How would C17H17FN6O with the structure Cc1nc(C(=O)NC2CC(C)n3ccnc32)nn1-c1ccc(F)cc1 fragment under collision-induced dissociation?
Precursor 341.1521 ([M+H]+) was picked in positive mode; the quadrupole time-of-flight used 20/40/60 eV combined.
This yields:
- +++ above 30% of base peak: 121.0766 341.1527 [C17H18FN6O+]
- ++ 5-30%: 106.0530 119.0609 [C7H7N2+]
- + below 5%: 81.0455 204.0574 [C10H7FN3O+] 221.0839 [C10H10FN4O+]
